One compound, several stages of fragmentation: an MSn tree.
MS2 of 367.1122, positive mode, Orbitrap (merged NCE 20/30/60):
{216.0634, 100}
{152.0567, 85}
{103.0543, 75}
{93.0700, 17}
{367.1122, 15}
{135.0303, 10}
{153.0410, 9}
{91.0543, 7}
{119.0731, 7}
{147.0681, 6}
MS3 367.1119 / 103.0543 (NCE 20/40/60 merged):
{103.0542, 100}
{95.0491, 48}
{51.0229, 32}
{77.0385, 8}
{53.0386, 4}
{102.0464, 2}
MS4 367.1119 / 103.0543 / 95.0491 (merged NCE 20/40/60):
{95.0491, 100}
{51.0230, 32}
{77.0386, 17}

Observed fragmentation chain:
C15H14F3N6O2+, minus C7H7F3N6O2 gives C8H7+
adduct: [M+H]+
formula: C15H13F3N6O2
smiles: Nc1nc(OCc2ccc(CNC(=O)C(F)(F)F)cc2)c2[nH]cnc2n1
